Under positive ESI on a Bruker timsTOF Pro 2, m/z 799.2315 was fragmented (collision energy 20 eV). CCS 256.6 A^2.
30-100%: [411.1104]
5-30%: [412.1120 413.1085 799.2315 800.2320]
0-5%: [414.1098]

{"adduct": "[2M+Na]+", "neutral_mass": "388.1205", "formula": "C18H20N4O4S"}
